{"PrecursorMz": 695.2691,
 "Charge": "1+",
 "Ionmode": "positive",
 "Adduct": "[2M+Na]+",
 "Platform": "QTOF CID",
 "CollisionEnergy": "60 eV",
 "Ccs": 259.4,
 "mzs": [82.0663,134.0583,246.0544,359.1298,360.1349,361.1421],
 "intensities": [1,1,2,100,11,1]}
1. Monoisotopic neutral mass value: 336.1398
2. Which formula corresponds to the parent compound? C16H18F2N4O2
3. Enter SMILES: COC1CC(C(=O)Nc2cc(-c3cccc(F)c3F)n[nH]2)N(C)C1
